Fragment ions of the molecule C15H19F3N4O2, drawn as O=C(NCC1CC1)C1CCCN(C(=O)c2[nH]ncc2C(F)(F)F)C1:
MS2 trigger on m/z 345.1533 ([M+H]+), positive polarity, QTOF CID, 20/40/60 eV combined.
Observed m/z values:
84.0813 <21>
87.0046 <6>
112.0762 <100>
143.0055 <14>
163.0118 <75>
165.1392 <11>
166.1229 <4>
226.0791 <10>
246.0854 <11>
253.0900 <4>
254.0754 <7>
274.0802 <54>
291.1069 <6>
325.1476 <17>
327.1433 <4>
345.1537 <93>
